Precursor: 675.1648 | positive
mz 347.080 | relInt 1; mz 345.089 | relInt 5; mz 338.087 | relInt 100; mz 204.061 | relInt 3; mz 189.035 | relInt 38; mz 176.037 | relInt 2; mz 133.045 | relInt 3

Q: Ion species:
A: [2M+H]+
Q: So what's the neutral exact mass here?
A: 337.0784
Q: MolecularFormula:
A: C16H16FNO4S
Q: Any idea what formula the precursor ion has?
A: C32H33F2N2O8S2+
Q: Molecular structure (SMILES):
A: c1cc(-c2ccc(C(=O)N3CCC(S(C)(=O)=O)C3)o2)ccc1F
Q: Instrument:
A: Bruker timsTOF Pro 2
Q: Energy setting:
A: 20/40/60 eV combined
Q: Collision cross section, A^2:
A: 233.7
